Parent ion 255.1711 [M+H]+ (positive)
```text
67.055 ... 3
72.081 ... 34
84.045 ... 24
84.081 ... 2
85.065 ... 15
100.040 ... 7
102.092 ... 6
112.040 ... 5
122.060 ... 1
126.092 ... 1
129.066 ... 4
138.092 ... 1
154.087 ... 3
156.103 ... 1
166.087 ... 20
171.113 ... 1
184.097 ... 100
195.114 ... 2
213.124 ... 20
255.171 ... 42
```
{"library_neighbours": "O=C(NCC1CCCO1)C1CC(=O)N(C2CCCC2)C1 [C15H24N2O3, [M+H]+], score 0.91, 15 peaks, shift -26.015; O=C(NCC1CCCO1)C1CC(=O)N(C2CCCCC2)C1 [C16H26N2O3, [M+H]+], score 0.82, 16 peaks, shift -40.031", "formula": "C13H22N2O3", "precursor_ion": "C13H23N2O3+", "fragments": "213.124 C10H17N2O3+, 184.097 C9H14NO3+, 166.087 C9H12NO2+, 102.092 C5H12NO+, 100.040 C4H6NO2+, 85.065 C5H9O+, 84.045 C4H6NO+, 72.081 C4H10N+", "rdbe": "4", "smiles": "CC(C)N1CC(C(=O)NCC2CCCO2)CC1=O", "instrument": "Bruker timsTOF Pro 2", "collision_energy": "stepped 20/40/60 eV", "ccs": "163.9"}
